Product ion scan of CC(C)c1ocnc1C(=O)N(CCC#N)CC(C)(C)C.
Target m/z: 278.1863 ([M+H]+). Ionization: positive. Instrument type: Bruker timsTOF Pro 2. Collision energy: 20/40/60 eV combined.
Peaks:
strong (>30%): 138.056
medium (5-30%): 82.066 208.108 278.187
weak (<5%): 110.061
Collision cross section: 164.1
